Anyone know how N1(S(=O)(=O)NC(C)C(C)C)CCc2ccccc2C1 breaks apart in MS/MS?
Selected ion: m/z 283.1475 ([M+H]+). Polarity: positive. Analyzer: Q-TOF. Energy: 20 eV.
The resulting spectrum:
strong [>30%]: 132.082, 196.043, 213.070
medium [5-30%]: 134.097, 283.148
weak [<5%]: 105.071
CCS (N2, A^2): 162.6
